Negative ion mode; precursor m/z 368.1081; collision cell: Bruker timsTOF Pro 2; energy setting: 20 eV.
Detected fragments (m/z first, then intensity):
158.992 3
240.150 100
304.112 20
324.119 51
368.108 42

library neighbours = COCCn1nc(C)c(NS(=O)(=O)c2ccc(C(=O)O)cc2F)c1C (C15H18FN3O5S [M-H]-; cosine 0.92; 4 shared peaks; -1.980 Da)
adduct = [M-H]-
formula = C16H20FN3O4S
neutral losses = CO2 (carbon dioxide) to 324.119
smiles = CCc1c(NS(=O)(=O)c2ccc(C(=O)O)cc2F)cnn1CC(C)C
name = 4-{[5-ethyl-1-(2-methylpropyl)-1H-pyrazol-4-yl]sulfamoyl}-3-fluorobenzoic acid
